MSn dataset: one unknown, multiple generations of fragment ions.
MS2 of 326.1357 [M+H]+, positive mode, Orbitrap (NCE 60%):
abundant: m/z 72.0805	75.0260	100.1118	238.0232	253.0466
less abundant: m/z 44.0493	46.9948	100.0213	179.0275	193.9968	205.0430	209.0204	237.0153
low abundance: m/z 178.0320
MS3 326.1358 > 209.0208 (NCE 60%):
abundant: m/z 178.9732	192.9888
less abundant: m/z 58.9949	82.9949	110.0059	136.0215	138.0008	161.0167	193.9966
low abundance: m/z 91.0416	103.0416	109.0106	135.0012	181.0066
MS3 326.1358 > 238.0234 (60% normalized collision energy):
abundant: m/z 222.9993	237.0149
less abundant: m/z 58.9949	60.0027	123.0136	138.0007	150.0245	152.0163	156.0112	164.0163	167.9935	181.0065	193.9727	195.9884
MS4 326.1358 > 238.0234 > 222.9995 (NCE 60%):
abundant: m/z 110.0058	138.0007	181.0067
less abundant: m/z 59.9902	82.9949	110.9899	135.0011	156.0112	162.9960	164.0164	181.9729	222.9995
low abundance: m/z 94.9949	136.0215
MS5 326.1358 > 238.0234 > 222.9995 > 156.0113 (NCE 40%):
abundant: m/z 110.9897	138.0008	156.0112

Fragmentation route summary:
C15H24N3OS2+ -(C6H15NO)-> C9H9N2S2+
C15H24N3OS2+ -(C5H14N)-> C10H10N2OS2+ -(CH3)-> C9H7N2OS2+
1. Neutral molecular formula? C15H23N3OS2
2. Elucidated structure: CCN(CC)CCOc1nc(SC)nc2sc(C)c(C)c12
